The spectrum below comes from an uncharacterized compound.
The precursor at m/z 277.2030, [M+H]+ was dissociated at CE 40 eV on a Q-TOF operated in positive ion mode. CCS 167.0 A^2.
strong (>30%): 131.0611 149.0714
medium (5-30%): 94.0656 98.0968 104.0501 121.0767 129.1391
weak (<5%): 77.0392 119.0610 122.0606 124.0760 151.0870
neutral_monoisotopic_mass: 276.1950. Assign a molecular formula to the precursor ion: C15H25N4O+. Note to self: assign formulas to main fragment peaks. 149.0714 C8H9N2O+, 131.0611 C8H7N2+, 121.0767 C7H9N2+, 104.0501 C7H6N+, 98.0968 C6H12N+. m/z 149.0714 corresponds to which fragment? C8H9N2O+. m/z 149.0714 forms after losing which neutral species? C7H16N2. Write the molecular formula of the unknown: C15H24N4O. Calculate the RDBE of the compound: 6. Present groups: amide; secondary amine; piperidine; pyrimidine. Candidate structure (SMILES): CNCC1CCCN(C(=O)c2cncnc2C(C)C)C1.
